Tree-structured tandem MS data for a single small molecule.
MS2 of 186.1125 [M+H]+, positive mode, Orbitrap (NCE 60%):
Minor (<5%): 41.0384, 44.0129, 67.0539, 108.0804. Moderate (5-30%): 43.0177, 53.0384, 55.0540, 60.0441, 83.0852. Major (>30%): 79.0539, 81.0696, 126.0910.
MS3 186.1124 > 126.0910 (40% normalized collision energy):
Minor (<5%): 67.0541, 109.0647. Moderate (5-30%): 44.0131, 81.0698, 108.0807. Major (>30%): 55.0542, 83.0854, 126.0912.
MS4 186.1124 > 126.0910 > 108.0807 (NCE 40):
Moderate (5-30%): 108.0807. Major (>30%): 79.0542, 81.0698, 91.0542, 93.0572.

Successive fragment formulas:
C9H16NO3+ -(C2H4O2)-> C7H12NO+ -(H2O)-> C7H10N+
Which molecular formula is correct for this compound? C9H15NO3. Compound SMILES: CC(=O)NC1CCC(C(=O)O)CC1.
